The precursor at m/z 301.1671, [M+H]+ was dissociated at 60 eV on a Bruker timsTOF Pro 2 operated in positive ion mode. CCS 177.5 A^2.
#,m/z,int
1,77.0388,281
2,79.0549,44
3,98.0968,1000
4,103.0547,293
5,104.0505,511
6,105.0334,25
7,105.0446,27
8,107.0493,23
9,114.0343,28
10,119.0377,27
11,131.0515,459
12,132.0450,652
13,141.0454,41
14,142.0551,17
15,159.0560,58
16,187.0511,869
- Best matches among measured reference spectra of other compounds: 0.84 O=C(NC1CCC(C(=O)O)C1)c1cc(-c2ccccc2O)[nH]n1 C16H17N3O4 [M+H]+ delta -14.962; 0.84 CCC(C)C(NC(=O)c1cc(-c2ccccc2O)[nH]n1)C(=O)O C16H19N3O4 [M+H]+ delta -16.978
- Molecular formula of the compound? C16H20N4O2
- Substructure-indicative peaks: 77.0388 = phenyl
- Which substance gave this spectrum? 5-(2-hydroxyphenyl)-N-[(piperidin-4-yl)methyl]-1H-pyrazole-3-carboxamide
- Report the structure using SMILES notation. O=C(NCC1CCNCC1)c1cc(-c2ccccc2O)[nH]n1
